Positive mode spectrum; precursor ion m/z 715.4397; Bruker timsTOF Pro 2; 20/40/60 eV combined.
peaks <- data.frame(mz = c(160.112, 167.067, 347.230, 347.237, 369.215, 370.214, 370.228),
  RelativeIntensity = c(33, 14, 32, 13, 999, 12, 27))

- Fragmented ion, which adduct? [2M+Na]+
- What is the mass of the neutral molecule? 346.2256
- Based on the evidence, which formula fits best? C20H30N2O3
- Give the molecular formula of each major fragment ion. 369.215 C20H30N2NaO3+, 160.112 C11H14N+
- Functional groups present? amide, alcohol, tertiary amine, benzene ring, pyrrolidine
- Give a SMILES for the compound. OC1(CN(C)C(=O)C2(O)CC(C)(C)C2)CCN(Cc2ccccc2)C1
